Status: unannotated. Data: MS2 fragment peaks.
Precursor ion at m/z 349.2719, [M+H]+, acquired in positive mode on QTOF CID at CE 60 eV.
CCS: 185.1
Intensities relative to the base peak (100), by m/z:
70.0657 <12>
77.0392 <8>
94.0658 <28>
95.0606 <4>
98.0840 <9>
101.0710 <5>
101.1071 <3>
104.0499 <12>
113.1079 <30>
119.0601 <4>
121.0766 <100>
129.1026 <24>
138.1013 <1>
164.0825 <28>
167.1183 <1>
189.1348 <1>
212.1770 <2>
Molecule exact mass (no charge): 348.2638
Precursor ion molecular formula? C18H33N6O+
Determine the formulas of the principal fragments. 164.0825 C8H10N3O+; 129.1026 C6H13N2O+; 121.0766 C7H9N2+; 113.1079 C6H13N2+; 94.0658 C6H8N+
Which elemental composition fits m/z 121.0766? C7H9N2+
What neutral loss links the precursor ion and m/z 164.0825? C10H23N3
Assigned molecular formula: C18H32N6O
Total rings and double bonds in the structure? 6
Groups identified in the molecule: tertiary amine, urea, piperazine, imidazole
Structure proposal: CN1CCN(CCC(C)(C)NC(=O)NC2CCc3[nH]cnc3C2)CC1
